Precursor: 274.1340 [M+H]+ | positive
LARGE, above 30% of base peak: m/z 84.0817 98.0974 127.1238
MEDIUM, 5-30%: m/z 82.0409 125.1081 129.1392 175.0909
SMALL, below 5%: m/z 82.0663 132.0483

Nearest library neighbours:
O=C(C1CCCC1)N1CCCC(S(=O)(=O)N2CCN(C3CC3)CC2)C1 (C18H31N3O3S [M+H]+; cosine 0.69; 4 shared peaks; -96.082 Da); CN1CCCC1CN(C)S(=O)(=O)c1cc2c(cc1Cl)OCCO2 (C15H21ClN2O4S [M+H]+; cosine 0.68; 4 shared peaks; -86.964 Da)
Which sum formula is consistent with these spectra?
C10H19N5O2S
Fragment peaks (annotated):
127.1238 C7H15N2+, 98.0974 C6H12N+, 84.0817 C5H10N+
Can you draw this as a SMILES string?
CN(C)C1CCCN(S(=O)(=O)c2cnnn2C)C1
Instrument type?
Bruker timsTOF Pro 2
Which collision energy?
40 eV
Collision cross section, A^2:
158.4
